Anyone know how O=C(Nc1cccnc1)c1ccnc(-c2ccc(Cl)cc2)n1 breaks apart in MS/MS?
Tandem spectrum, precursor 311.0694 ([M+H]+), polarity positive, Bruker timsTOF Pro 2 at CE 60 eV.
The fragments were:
dominant (> 30 %): 121.040
intermediate (5–30 %): 191.038, 164.027, 155.061, 138.012, 129.046, 128.050, 102.034, 93.046, 78.034
minor (≤ 5 %): 94.029, 79.029
